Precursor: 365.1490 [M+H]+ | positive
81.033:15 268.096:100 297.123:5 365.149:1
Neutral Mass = 364.1423
Formula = C21H20N2O4
Fragments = 297.123 C17H17N2O3+, 268.096 C16H14NO3+, 81.033 C5H5O+
Smiles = COc1ccc(CC(=O)Nc2cccc(C(=O)NCc3ccco3)c2)cc1
Instrument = Orbitrap ID-X
Collision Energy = NCE 20
